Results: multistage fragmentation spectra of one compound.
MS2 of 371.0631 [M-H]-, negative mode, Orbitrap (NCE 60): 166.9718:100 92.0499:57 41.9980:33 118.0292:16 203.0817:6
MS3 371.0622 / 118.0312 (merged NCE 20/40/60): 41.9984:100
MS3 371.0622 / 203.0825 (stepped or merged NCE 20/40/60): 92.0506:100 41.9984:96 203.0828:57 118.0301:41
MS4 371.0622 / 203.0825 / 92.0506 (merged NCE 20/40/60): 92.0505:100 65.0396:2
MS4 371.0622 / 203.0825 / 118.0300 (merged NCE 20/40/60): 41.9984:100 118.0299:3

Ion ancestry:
C19H16ClN2O2S-, minus C8H5ClS gives C11H11N2O2-, minus C5H5NO2 gives C6H6N-
C19H16ClN2O2S-, minus C8H5ClS gives C11H11N2O2-, minus C4H7NO gives C7H4NO-
Q: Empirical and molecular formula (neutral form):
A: C19H17ClN2O2S
Q: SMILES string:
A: Clc1c(C(=O)Nc2cccc(C(=O)NC(C)C)c2)sc2ccccc12
